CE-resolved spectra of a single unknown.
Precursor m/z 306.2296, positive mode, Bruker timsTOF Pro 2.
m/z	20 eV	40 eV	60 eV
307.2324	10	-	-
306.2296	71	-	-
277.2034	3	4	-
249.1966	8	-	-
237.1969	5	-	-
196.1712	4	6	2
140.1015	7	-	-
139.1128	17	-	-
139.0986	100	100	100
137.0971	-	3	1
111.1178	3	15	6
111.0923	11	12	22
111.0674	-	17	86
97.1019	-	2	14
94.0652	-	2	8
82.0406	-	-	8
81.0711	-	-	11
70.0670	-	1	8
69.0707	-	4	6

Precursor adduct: [M+H]+
Which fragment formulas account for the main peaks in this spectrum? 139.1128 C9H15O+; 139.0986 C6H11N4+; 111.1178 C8H15+; 111.0923 C6H11N2+; 111.0674 C4H7N4+; 97.1019 C7H13+; 81.0711 C6H9+
Formula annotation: C16H27N5O
SMILES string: NCC(C(=O)N1CCCn2nncc2C1)C1CCCCCC1
